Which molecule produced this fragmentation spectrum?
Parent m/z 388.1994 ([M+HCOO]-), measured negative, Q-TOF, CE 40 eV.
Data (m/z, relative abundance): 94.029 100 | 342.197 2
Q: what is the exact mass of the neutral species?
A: 343.2008
Q: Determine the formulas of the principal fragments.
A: 94.029 C5H4NO-
Q: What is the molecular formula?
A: C18H25N5O2
Q: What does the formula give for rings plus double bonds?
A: 9
Q: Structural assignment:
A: C1C(NC(=O)CCCOc2cccnc2)C(c2cncn2C)CN1C
